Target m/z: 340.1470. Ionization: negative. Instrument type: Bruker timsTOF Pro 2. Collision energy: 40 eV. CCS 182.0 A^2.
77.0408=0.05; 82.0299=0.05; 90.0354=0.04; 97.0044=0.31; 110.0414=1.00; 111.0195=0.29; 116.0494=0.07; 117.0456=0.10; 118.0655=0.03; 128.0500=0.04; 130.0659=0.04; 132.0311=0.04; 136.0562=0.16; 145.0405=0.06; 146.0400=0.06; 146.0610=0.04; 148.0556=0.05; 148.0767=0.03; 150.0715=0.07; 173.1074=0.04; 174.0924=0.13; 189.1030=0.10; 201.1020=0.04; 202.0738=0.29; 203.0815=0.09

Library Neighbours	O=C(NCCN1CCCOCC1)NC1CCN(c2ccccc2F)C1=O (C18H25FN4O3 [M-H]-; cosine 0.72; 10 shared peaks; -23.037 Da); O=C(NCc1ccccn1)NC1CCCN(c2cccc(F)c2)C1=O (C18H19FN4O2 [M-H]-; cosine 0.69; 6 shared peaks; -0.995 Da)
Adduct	[M-H]-
Neutral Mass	341.1540
Candidate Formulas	C19H20FN3O2 (+0.9 ppm), C18H25ClFNO2 (-4.4 ppm), C11H19N9O4 (-5.1 ppm), C16H24FN3O2S (-8.9 ppm); 42 CHNOPSFCl formulas within 10 ppm
Formula	C19H20FN3O2
Fragments	202.0738 C11H10N2O2-, 136.0562 C8H7FN-, 111.0195 C4H3N2O2-, 110.0414 C6H5FN-, 97.0044 C3HN2O2-
Name	3-[1-(2-fluorophenyl)-2-oxopyrrolidin-3-yl]-1-(1-phenylethyl)urea
Smiles	c1cccc(C(C)NC(=O)NC2CCN(c3ccccc3F)C2=O)c1
